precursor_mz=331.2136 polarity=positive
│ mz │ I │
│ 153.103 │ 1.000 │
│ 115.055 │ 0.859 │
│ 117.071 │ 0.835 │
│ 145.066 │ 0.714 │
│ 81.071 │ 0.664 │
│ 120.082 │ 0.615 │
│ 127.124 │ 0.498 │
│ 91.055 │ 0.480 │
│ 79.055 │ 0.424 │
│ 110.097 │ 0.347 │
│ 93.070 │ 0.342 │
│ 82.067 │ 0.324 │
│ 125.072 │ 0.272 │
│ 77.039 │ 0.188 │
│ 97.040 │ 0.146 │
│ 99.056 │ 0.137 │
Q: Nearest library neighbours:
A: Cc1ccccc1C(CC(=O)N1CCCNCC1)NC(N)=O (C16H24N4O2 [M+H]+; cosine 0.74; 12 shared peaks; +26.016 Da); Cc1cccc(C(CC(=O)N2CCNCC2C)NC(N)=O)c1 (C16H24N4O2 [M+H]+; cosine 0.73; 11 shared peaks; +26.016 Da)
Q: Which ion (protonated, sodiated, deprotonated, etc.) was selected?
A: [M+H]+
Q: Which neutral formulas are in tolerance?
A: C13H29F3N4S (-0.5 ppm), C9H28FN8O2P (+1.9 ppm), C18H26N4O2 (+2.3 ppm); 20 CHNOPSFCl formulas within 10 ppm
Q: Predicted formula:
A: C18H26N4O2
Q: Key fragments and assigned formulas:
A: 153.103 C8H13N2O+, 145.066 C10H9O+, 117.071 C9H9+, 115.055 C9H7+, 81.071 C6H9+
Q: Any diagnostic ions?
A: 91.055 = benzyl/tropylium
Q: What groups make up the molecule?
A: amide; secondary amine; urea; benzene ring; pyrrolidine
Q: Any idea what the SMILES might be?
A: Cc1ccccc1C(CC(=O)N1C2CCNCC1CC2)NC(N)=O
Q: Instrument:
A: Bruker timsTOF Pro 2
Q: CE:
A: 60 eV
Q: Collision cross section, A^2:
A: 180.4
